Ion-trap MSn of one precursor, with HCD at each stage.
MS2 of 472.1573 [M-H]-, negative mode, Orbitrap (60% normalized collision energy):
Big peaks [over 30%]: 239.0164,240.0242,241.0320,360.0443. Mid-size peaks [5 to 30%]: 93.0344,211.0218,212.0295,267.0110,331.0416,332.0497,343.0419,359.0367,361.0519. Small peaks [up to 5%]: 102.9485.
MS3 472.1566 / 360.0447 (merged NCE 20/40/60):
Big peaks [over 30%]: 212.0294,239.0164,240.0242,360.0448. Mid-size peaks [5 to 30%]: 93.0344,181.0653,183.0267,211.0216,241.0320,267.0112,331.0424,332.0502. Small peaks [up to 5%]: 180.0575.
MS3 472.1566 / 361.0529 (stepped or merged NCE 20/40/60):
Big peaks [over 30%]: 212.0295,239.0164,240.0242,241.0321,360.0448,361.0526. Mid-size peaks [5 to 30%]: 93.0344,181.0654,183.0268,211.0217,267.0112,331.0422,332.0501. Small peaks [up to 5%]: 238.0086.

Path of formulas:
C28H26NO4S-, minus C7H13N gives C21H13O4S-
Formula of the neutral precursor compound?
C28H27NO4S
Chemical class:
Organooxygen compounds / Carbonyl compounds
Candidate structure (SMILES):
O=C(c1ccc(OCCN2CCCCC2)cc1)c1c(-c2ccc(O)cc2)sc2cc(O)ccc12
What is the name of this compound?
raloxifene
